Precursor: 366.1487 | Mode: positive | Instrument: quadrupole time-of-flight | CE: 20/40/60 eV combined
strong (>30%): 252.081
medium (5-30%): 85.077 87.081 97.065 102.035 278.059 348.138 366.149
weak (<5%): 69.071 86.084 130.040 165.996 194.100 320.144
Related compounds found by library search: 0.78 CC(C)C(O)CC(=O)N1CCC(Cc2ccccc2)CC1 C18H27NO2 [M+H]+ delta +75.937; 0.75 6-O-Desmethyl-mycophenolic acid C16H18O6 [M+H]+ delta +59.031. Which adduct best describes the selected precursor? [M+H]+. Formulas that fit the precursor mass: C17H23N3O4S (+1.4 ppm), C19H25Cl2N3 (-3.1 ppm), C13H16F5N7 (+7.4 ppm), C14H24ClF4NO3 (+9.1 ppm), C13H27Cl2F2N3O2 (-9.4 ppm); 83 CHNOPSFCl formulas within 10 ppm. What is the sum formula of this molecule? C17H23N3O4S. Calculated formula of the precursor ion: C17H24N3O4S+. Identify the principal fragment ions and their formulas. 348.138 C17H22N3O3S+, 252.081 C11H14N3O2S+, 102.035 C7H4N+. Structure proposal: CCCC(C)(O)C(=O)N1CCN(S(=O)(=O)c2ccc(C#N)cc2)CC1.
